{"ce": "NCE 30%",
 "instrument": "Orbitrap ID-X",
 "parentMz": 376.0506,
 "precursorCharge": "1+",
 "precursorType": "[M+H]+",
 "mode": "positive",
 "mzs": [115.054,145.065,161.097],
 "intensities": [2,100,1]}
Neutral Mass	375.0429
Candidate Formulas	C19H15Cl2NO3 (+1.1 ppm), C10H13F3N3O7P (-2.7 ppm), C15H8ClF2N7O (-3.6 ppm), C12H10N9O2PS (+4.7 ppm), C10H5F4N9O3 (-4.9 ppm); 82 CHNOPSFCl formulas within 5 ppm
Formula	C19H15Cl2NO3
Precursor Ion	C19H16Cl2NO3+
Fragments	145.065 C10H9O+
Groups	lactam, ketone, alcohol, benzene ring, aryl chloride
Smiles	O=C(CC1(O)C(=O)Nc2c(Cl)ccc(Cl)c21)c1ccc(C2CC2)cc1
